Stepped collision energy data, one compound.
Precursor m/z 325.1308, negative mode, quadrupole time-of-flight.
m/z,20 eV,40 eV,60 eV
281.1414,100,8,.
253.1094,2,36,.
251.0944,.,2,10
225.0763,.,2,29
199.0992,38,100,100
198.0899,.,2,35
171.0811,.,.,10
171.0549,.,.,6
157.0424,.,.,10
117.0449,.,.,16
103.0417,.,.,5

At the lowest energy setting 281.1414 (C16H17N4O-) is the base peak; at the highest, 199.0992 (C11H11N4-) is.
adduct	[M-H]-
formula	C17H18N4O3
smiles	O=C(O)C1(C(=O)Nc2cccc(-c3nc(C4CC4)n[nH]3)c2)CCC1
